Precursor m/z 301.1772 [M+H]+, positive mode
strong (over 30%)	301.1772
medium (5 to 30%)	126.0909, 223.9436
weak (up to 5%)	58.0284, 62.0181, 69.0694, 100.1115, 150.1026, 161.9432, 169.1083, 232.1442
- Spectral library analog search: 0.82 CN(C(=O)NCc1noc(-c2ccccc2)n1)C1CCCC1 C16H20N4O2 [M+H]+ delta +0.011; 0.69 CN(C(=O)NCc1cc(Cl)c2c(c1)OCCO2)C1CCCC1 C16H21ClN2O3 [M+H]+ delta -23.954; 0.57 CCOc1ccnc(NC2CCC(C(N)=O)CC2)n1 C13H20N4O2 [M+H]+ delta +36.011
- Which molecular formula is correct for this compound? C15H20N6O
- Structural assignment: Cc1cc(NCC2CCC(c3ncn[nH]3)O2)nc(C2CC2)n1
- MS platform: Orbitrap ID-X
- Which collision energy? 20% (normalized)
